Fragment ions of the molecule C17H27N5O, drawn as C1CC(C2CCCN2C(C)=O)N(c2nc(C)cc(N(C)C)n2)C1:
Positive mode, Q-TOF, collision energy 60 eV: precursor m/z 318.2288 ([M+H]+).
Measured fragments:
{165.1143, 100}[C8H13N4+] {136.0874, 82}[C7H10N3+] {124.1125, 29}[C8H14N+] {107.0608, 28}[C6H7N2+] {95.0608, 27}[C5H7N2+] {109.0764, 26}[C6H9N2+] {96.0812, 21}[C6H10N+] {153.1143, 16}[C7H13N4+] {79.0546, 16}[C6H7+] {177.1141, 13}[C9H13N4+] {205.1452, 10}[C11H17N4+] {70.0658, 10}[C4H8N+]
CCS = 173.2
